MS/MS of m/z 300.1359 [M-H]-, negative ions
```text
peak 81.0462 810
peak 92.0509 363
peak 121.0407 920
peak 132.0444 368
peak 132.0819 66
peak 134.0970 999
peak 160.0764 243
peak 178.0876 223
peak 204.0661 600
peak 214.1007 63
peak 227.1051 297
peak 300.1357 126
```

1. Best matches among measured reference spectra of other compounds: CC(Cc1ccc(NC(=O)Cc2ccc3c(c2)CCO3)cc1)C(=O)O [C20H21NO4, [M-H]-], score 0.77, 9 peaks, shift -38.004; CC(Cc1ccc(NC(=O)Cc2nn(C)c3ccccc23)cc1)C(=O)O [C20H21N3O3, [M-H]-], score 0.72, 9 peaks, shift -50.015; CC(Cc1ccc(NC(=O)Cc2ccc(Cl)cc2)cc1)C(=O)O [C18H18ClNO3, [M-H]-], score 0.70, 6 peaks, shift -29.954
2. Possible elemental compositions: C9H19N9OS (-0.5 ppm), C9H25ClN5O2P (-0.9 ppm), C11H22F3N3OS (-1.3 ppm), C16H19N3O3 (+1.8 ppm), C14H24NO4P (-3.7 ppm); 31 CHNOPSFCl formulas within 10 ppm
3. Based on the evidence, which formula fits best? C16H19N3O3
4. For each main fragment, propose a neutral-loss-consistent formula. 204.0661 C11H10NO3-; 178.0876 C10H12NO2-; 160.0764 C10H10NO-; 134.0970 C9H12N-; 132.0444 C8H6NO-; 121.0407 C6H5N2O-; 92.0509 C6H6N-; 81.0462 C4H5N2-
5. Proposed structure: Cc1cnn(CC(=O)Nc2ccc(CC(C)C(=O)O)cc2)c1
6. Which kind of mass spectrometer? Bruker timsTOF Pro 2
7. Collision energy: 40 eV
8. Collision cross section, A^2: 167.5
